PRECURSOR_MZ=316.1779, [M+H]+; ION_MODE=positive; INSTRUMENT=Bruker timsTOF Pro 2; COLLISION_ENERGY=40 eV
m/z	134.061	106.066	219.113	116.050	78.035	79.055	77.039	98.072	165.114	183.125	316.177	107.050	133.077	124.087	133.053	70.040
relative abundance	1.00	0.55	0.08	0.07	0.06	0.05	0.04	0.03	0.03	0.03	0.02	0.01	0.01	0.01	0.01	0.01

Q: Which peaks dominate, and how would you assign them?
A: 219.113 C12H15N2O2+; 165.114 C8H13N4+; 134.061 C8H8NO+; 116.050 C8H6N+; 106.066 C7H8N+; 98.072 C4H8N3+; 78.035 C5H4N+; 77.039 C6H5+
Q: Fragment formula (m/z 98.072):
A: C4H8N3+
Q: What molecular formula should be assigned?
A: C16H21N5O2
Q: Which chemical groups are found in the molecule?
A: amide; pyridine; morpholine
Q: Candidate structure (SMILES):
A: CCc1cnccc1C(=O)N1CCOC(c2nncn2CC)C1
